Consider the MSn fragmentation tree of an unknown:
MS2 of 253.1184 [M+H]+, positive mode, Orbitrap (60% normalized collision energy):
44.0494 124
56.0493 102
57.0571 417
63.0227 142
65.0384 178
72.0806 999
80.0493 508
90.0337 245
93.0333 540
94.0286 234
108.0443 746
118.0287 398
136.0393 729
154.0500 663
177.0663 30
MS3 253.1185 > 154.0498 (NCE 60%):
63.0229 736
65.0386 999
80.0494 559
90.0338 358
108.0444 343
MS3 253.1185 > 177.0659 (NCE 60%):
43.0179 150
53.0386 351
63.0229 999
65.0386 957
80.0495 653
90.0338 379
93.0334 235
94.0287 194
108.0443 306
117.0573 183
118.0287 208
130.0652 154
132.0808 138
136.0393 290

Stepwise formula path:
C12H17N2O4+ -(C3H8O2)-> C9H9N2O2+
FORMULA: C12H16N2O4
SMILES: Cc1nc(C(=O)N(C)CC(C)O)ccc1C(=O)O
